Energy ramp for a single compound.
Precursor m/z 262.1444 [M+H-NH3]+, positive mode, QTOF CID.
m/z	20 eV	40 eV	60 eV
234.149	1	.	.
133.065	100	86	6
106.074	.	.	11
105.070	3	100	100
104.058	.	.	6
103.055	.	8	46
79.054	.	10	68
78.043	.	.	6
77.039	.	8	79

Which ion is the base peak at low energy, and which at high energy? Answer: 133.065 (C9H9O+) and 105.070 (C8H9+), respectively.
Which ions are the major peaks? 133.065 C9H9O+; 105.070 C8H9+; 103.055 C8H7+; 77.039 C6H5+
Determine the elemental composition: C15H22N2O3
Elucidated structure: COCCN(C(=O)c1cccc(C)c1C)C(C)C(N)=O
